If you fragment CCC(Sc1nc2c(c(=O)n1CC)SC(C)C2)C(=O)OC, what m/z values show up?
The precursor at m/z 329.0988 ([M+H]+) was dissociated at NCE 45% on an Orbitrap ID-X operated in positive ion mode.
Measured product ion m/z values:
mz,intensity,formula
241.0465,100,C10H13N2OS2+
201.0152,84,C7H9N2OS2+
229.0467,38,C9H13N2OS2+
182.0636,37,
228.0388,19,C9H12N2OS2+
200.0073,18,C7H8N2OS2+
183.9887,17,C7H6NOS2+
269.0781,12,C12H17N2OS2+
195.0588,12,C9H11N2OS+
159.0356,10,
142.0322,10,
297.0729,9,C13H17N2O2S2+
59.0491,8,C3H7O+
114.0372,7,
269.0416,6,C11H13N2O2S2+
329.0990,5,C14H21N2O3S2+
